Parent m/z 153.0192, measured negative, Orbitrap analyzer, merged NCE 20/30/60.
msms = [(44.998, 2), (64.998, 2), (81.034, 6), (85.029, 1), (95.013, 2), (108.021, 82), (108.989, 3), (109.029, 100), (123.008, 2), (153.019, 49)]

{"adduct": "[M-H]-", "formula": "C7H6O4", "fragments": "109.029 C6H5O2-, 108.021 C6H4O2-, 81.034 C5H5O-", "neutral_losses": "CO2 (carbon dioxide) to 109.029", "rdbe": "5", "class": "Benzenoids > Benzene and substituted derivatives > Benzoic acids and derivatives", "np_class": "Shikimates and Phenylpropanoids; Phenolic acids (C6-C1); Simple phenolic acids", "smiles": "O=C(O)c1cc(O)ccc1O", "name": "2,5-DIHYDROXYBENZOIC ACID"}
